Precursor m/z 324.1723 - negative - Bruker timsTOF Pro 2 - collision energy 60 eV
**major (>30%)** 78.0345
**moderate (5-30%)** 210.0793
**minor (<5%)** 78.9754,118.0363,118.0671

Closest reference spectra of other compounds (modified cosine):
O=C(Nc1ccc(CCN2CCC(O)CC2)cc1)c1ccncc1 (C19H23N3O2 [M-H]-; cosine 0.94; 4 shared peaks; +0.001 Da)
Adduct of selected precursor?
[M-H-H2O]-
Which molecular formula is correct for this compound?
C19H25N3O3
Connectivity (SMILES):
Cc1ccc(N2CCC(C(=O)N3CCC4C(C3)C4C(=O)O)CC2)nc1
